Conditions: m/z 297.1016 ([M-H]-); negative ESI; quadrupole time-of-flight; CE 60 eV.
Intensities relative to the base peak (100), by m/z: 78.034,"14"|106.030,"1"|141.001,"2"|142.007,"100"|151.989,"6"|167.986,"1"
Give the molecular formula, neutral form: C14H19ClN2O3. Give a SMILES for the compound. CCN(CC)C(=O)CCC(=O)Nc1cccc(Cl)c1O.
